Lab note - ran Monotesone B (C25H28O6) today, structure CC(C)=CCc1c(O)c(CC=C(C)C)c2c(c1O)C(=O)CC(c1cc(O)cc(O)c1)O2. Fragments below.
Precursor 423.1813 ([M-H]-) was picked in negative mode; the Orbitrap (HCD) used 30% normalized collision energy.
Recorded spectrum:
masses <- c(133.0655, 135.0448, 218.0577, 243.1380, 261.1482, 287.1273, 423.1800)
heights <- c(2, 69, 2, 4, 6, 100, 6)
